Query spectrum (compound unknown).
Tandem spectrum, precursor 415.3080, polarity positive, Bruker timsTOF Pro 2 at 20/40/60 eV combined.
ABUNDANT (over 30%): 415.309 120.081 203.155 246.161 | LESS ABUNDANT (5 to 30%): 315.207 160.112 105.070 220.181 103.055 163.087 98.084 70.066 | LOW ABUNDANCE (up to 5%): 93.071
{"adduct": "[M+H]+", "formula": "C24H38N4O2", "smiles": "c1cccc(C(CN2CCN(C)CC2)NC(=O)NC2CCC3(CCOCC3)CC2)c1"}
